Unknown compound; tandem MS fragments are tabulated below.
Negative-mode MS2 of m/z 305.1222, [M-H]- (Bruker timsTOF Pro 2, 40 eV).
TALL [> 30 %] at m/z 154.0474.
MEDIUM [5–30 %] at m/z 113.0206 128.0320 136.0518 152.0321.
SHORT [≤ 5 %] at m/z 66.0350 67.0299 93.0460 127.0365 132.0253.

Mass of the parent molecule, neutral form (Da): 306.1292. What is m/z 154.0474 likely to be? C8H6F2N-. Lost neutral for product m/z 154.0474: C7H9N3O. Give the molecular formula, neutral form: C15H16F2N4O. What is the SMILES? O=C(c1cc[nH]n1)N1CCCN(c2ccc(F)c(F)c2)CC1.
